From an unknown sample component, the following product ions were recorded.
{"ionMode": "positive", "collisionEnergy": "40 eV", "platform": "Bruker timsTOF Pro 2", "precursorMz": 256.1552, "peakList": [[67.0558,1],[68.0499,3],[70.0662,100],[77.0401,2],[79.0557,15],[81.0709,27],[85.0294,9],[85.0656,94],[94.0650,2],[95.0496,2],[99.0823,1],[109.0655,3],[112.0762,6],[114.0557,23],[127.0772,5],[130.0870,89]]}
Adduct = [M+H]+
Formula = C13H21NO4
Smiles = O=C(O)CC1CCCN1C(=O)CC1CCCCO1
Name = 2-{1-[2-(oxan-2-yl)acetyl]pyrrolidin-2-yl}acetic acid
